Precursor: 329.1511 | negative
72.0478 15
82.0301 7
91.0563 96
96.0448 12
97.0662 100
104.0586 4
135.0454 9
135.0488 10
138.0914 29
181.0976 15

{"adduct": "[M-H]-", "candidate_formulas": "C18H22N2O4 (+1.3 ppm), C19H23FN2S (+5.4 ppm), C11H19FN8O3 (+5.9 ppm), C15H26N2O4S (-8.9 ppm); 48 CHNOPSFCl formulas within 10 ppm", "formula": "C18H22N2O4", "fragments": "181.0976 C9H13N2O2-, 138.0914 C8H12NO-, 135.0454 C8H7O2-, 97.0662 C6H9O-, 96.0448 C5H6NO-, 91.0563 C7H7-, 82.0301 C4H4NO-", "smiles": "Cc1noc(C)c1CC(C)C(=O)NCCc1ccc(C(=O)O)cc1", "instrument": "Bruker timsTOF Pro 2", "collision_energy": "40 eV", "ccs": "184.2"}
